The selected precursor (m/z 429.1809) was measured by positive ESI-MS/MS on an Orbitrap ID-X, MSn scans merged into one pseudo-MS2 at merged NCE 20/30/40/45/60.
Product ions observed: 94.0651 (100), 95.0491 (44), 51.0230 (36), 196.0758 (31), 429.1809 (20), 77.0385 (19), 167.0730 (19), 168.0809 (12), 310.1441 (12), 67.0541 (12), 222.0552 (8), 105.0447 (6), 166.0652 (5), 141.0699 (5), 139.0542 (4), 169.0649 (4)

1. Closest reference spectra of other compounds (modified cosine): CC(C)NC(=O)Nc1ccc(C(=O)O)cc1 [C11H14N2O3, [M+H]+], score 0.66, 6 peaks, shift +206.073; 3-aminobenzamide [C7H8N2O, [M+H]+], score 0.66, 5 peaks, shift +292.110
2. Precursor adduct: [M+H]+
3. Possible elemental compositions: C26H24N2O4 (0.0 ppm), C16H22F2N8O4 (+1.0 ppm), C12H29F4N6O2PS (-2.4 ppm), C16H30F6N2S2 (-4.3 ppm); 88 CHNOPSFCl formulas within 5 ppm
4. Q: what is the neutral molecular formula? C26H24N2O4
5. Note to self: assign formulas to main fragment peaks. 310.1441 C19H20NO3+, 196.0758 C13H10NO+, 168.0809 C12H10N+, 167.0730 C12H9N+, 95.0491 C6H7O+, 94.0651 C6H8N+, 77.0385 C6H5+, 51.0230 C4H3+
6. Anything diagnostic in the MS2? 77.0385 = phenyl
7. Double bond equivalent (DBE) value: 16
8. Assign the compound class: Organic oxygen compounds > Organooxygen compounds > Carbonyl compounds
9. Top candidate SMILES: O=C(Nc1ccccc1)Nc1ccc(-c2ccc(C(=O)C3CCCC3C(=O)O)cc2)cc1
